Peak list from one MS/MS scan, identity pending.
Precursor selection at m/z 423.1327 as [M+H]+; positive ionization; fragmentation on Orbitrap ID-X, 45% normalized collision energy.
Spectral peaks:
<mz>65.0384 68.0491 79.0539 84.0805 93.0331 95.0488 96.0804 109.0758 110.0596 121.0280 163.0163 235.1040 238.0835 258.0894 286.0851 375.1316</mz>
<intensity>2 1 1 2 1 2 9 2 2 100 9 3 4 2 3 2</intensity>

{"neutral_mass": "422.1254", "fragments": "163.0163 C7H3F4+, 121.0280 C7H5O2+, 96.0804 C6H10N+", "formula": "C21H18F4N2O3", "smiles": "FC(F)(C(=O)N1CCC2(CC1)CNC(=O)c1ccccc1O2)c1cc(F)cc(F)c1"}
